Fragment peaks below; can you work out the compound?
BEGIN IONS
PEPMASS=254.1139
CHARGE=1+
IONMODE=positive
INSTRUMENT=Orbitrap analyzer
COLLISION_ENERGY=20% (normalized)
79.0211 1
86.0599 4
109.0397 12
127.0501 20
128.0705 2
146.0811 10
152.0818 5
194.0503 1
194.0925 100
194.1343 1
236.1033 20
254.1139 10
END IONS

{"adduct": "[M+H]+", "formula": "C11H15N3O4", "smiles": "Cc1cn[nH]c1C(=O)N1CCOCC1CC(=O)O"}
